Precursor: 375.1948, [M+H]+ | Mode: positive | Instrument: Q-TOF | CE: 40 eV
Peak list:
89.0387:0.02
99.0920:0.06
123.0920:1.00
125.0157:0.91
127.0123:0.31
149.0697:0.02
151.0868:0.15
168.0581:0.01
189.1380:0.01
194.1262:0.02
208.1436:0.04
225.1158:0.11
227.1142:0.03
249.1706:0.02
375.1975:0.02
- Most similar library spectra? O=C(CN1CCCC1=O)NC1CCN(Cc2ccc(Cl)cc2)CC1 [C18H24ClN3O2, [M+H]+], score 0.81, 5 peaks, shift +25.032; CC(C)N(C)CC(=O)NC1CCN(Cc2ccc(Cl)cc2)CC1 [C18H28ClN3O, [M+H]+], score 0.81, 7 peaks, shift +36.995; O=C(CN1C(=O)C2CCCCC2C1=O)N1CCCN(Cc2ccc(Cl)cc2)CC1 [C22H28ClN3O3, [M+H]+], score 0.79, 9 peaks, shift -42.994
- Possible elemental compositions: C20H27ClN4O (+0.5 ppm), C25H26O3 (-1.8 ppm), C12H25F3N6O4 (-3.8 ppm); 70 CHNOPSFCl formulas within 10 ppm
- Elemental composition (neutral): C20H27ClN4O
- Key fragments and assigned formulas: 225.1158 C12H18ClN2+; 151.0868 C8H11N2O+; 125.0157 C7H6Cl+; 123.0920 C7H11N2+; 99.0920 C5H11N2+
- Annotated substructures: amide; tertiary amine; benzene ring; pyrazole; aryl chloride
- Molecular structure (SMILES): Cc1nn(C)c(C)c1CC(=O)N1CCCN(Cc2ccc(Cl)cc2)CC1
- Name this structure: 1-{4-[(4-chlorophenyl)methyl]-1,4-diazepan-1-yl}-2-(1,3,5-trimethyl-1H-pyrazol-4-yl)ethan-1-one
